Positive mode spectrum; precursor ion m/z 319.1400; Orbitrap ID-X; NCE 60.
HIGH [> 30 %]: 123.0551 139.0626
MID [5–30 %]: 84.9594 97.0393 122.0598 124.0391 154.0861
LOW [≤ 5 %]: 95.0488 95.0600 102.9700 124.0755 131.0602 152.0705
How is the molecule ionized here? [M+H]+. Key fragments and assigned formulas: 154.0861 C8H12NO2+; 139.0626 C7H9NO2+; 123.0551 C6H7N2O+; 122.0598 C7H8NO+; 97.0393 C4H5N2O+. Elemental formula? C15H18N4O4. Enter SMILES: COc1ccc(NC(=O)NCCn2ncccc2=O)c(OC)c1.
